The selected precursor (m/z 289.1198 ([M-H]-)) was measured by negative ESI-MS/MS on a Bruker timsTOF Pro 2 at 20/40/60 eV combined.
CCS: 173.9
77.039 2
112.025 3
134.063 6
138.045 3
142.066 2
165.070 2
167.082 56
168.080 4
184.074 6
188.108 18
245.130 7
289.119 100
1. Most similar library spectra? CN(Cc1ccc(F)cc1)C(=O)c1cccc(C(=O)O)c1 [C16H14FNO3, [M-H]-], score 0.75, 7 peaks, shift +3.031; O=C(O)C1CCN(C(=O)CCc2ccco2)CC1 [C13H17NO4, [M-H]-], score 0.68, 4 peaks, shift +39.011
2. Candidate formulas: C15H18N2O4 (+1.4 ppm), C10H21F3N2O2S (-1.7 ppm), C11H22F3O3P (+4.2 ppm), C13H23O5P (-4.3 ppm), C6H17F3N8S (+7.5 ppm); 28 CHNOPSFCl formulas within 10 ppm
3. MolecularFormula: C15H18N2O4
4. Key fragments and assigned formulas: 245.130 C14H17N2O2-, 188.108 C12H14NO-, 167.082 C8H11N2O2-
5. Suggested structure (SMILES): C1CCN(C(=O)c2ccc(C(=O)O)cc2)C(C(=O)NC)C1
